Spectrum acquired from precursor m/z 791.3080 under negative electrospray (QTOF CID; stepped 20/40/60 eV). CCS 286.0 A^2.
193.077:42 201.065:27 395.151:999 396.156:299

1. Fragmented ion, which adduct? [2M-H]-
2. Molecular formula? C24H20N4O2
3. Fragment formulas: 395.151 C24H19N4O2-, 193.077 C13H9N2-
4. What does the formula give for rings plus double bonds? 17
5. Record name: 4-(1H-1,3-benzodiazol-1-yl)-N-[3-(2-oxopyrrolidin-1-yl)phenyl]benzamide
6. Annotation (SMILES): O=C(Nc1cccc(N2CCCC2=O)c1)c1ccc(-n2cnc3ccccc32)cc1
